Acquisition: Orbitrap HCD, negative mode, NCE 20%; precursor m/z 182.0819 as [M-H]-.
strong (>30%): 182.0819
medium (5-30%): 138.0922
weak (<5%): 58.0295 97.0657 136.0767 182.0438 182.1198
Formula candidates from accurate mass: C7H15F2NS (-0.8 ppm), C9H13NO3 (-2.0 ppm), C4H14ClN5O (+2.7 ppm)
So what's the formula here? C9H13NO3
Peak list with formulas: 138.0922 C8H12NO-; 58.0295 C2H4NO-
Structure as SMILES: O=C1CC2CCC(C(=O)O)CC2N1
